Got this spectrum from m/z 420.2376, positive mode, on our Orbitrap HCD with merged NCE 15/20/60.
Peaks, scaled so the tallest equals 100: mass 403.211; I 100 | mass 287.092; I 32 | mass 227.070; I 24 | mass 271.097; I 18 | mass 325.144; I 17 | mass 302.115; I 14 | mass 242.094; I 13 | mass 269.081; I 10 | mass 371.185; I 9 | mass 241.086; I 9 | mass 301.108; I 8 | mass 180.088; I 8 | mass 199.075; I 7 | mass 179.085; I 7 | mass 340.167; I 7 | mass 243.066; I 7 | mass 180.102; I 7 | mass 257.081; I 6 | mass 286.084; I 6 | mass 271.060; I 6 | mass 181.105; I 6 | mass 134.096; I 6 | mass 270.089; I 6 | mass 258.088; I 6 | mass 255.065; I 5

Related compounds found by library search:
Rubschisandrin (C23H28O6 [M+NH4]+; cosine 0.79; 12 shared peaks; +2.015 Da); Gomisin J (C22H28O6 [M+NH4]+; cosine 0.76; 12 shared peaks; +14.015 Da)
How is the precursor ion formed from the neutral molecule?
[M+NH4]+
Monoisotopic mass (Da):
402.2042
Possible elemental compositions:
C23H30O6 (-1.2 ppm), C14H24F2N10O2 (-3.5 ppm), C17H35ClO8 (+4.3 ppm); 46 CHNOPSFCl formulas within 5 ppm
What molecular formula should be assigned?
C23H30O6
The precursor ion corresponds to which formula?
C23H34NO6+
What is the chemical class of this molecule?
Hydrolyzable tannins
Give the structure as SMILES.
COc1cc2c(c(O)c1OC)-c1c(cc(OC)c(OC)c1OC)CC(C)C(C)C2
What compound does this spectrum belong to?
Schisanhenol
Taxonomic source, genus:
Schisandra
